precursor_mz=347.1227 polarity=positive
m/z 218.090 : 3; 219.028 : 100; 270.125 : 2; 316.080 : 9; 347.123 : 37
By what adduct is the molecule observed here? [M+H]+
What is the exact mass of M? 346.1151
What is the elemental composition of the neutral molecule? C18H19FN2O2S
Identify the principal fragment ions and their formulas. 316.080 C17H15FNO2S+; 219.028 C12H8FOS+
What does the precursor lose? CH5N (methylamine) to 316.080
Predicted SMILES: Cc1sc(C(=O)NC2CCC(=O)N(C)C2)cc1-c1ccc(F)cc1
Instrument: Bruker timsTOF Pro 2
Energy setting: 20 eV
CCS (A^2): 190.2
